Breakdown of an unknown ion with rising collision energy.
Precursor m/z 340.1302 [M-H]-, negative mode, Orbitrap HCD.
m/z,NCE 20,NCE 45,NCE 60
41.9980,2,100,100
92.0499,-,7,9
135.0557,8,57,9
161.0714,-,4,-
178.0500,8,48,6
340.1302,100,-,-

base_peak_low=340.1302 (C18H18N3O4-); base_peak_high=41.9980 (CNO-)
1. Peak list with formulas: 178.0500 C9H8NO3-, 135.0557 C7H7N2O-, 41.9980 CNO-
2. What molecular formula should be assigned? C18H19N3O4
3. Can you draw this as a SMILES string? c1(C)ccc(C(=O)NCCNC(=O)c2ccc3c(c2)OCCO3)cn1
